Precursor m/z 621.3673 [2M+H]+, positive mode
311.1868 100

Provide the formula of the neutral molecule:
C18H22N4O
Major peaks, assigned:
311.1868 C18H23N4O+
MS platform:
Bruker timsTOF Pro 2
Which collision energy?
20 eV
Collision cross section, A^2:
291.4
